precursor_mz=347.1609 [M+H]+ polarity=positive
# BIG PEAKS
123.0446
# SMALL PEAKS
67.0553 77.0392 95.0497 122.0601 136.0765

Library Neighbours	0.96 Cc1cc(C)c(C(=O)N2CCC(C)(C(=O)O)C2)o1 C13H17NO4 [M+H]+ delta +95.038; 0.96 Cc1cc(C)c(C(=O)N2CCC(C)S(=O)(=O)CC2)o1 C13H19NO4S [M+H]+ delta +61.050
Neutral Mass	346.1529
Candidate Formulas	C18H22N2O5 (+2.2 ppm), C10H27ClN6O3S (-5.1 ppm), C11H25ClF2N6S (+5.3 ppm), C13H22F4N2O4 (+5.9 ppm); 67 CHNOPSFCl formulas within 10 ppm
Formula	C18H22N2O5
Fragments	123.0446 C7H7O2+
Smiles	c1(C)cc(C)c(C(=O)NC2COCC2NC(=O)c2oc(C)cc2C)o1
Instrument	Bruker timsTOF Pro 2
Collision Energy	60 eV
Ccs	182.2
